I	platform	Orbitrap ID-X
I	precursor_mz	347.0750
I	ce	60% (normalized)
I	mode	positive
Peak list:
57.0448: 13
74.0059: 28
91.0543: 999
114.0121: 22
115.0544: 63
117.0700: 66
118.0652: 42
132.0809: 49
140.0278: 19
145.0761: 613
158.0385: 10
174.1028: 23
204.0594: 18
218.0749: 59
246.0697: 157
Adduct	[M+H]+
Formula	C14H14N6OS2
Smiles	Cn1c(Cc2ccccc2)nnc1SCC(=O)Nc1nncs1
Name	2-[(5-benzyl-4-methyl-4H-1,2,4-triazol-3-yl)sulfanyl]-N-(1,3,4-thiadiazol-2-yl)acetamide
